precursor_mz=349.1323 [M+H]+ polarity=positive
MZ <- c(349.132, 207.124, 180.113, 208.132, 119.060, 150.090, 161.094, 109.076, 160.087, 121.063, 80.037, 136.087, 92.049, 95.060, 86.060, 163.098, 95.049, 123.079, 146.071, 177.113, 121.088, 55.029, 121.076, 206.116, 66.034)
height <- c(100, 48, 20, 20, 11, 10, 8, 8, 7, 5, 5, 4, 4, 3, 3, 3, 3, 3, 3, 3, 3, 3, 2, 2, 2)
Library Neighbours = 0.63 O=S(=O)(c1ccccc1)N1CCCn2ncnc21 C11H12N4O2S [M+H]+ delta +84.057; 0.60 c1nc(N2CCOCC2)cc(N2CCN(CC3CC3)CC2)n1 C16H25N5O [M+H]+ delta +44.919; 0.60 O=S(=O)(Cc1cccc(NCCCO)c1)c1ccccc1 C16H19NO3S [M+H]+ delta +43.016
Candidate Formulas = C17H13FN8 (+0.9 ppm), C16H20N4O3S (-1.7 ppm), C17H21N2O4P (+3.2 ppm); 41 CHNOPSFCl formulas within 5 ppm
Formula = C16H20N4O3S
Precursor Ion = C16H21N4O3S+
Smiles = Cc1cc(N2CCOCC2)nc(CNS(=O)(=O)c2ccccc2)n1
Instrument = Orbitrap ID-X, MSn scans merged into one pseudo-MS2
Collision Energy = merged NCE 20/40/45/60
